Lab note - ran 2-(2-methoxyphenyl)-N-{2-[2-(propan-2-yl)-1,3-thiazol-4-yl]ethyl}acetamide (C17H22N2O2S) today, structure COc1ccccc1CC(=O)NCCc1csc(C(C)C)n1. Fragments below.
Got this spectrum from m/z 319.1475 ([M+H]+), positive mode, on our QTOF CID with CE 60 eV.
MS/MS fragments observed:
INTENSE [over 30%]: m/z 91.0549
MODERATE [5 to 30%]: m/z 85.0113 / 121.0653 / 127.0454 / 138.0376 / 139.0454 / 142.0688 / 154.0690
FAINT [up to 5%]: m/z 65.0395 / 93.0705
